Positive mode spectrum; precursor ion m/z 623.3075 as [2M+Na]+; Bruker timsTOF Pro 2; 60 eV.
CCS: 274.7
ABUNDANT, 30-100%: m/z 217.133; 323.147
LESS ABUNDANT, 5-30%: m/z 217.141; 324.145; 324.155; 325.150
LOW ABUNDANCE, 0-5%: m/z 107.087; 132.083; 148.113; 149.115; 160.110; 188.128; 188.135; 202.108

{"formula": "C16H20N4O2", "fragments": "323.147 C16H20N4NaO2+; 217.133 C13H17N2O+", "smiles": "Cc1ccc(C)c(N2CCN(C(=O)c3noc(C)n3)CC2)c1"}
